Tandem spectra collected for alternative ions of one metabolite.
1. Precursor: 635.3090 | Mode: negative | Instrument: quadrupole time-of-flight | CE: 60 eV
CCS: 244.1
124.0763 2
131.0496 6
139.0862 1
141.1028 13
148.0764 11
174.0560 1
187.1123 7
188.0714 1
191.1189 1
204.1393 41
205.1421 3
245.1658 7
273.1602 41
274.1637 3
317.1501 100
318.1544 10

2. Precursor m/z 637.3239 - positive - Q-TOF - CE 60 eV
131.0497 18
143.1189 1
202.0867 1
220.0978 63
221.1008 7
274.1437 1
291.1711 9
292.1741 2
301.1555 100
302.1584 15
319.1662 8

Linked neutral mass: 318.1581 from 635.3090 as [2M-H]-, 318.1583 from 637.3239 as [2M+H]+
Formula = C17H22N2O4
Fragments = from the [2M-H]- precursor, 317.1501 C17H21N2O4-, 273.1602 C16H21N2O2-, 204.1393 C13H18NO-, 148.0764 C9H10NO-, 141.1028 C7H13N2O-
Smiles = CC(C)C1C(=O)NCCN1C(=O)CCc1ccc(C(=O)O)cc1
